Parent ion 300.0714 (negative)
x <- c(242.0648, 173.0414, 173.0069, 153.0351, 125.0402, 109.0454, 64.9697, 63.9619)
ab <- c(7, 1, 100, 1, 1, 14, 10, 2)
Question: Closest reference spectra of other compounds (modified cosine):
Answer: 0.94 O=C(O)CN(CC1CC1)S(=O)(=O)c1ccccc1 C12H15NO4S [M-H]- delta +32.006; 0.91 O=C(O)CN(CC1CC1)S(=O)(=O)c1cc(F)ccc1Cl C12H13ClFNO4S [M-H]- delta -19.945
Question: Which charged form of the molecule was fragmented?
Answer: [M-H]-
Question: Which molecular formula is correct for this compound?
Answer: C13H16FNO4S
Question: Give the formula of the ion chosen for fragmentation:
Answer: C13H15FNO4S-
Question: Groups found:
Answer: carboxylic acid; sulfonamide; benzene ring; aryl fluoride
Question: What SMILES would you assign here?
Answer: O=C(O)CN(CC1CC1)S(=O)(=O)c1cc(F)ccc1C
Question: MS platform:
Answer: Orbitrap ID-X
Question: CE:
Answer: NCE 30
